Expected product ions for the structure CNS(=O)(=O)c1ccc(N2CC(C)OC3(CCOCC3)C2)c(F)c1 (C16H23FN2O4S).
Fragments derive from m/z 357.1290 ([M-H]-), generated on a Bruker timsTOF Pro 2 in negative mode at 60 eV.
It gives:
MAJOR (above 30% of base peak):
93.997 [CH4NO2S-], 151.068, 203.099
MODERATE (5-30%):
63.962 [O2S-], 64.970 [HO2S-], 122.041 [C7H5FN-], 150.073 [C9H9FN-], 177.084
CCS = 192.0
